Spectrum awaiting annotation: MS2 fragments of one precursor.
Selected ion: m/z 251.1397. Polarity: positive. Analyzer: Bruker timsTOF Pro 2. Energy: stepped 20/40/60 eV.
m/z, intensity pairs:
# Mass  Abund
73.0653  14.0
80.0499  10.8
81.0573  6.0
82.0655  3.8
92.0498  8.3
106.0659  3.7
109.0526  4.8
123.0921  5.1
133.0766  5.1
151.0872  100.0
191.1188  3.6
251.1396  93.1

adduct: [M+H]+
formula: C13H18N2O3
smiles: CCC(OC)C(=O)N1CCOc2ncc(C)cc21
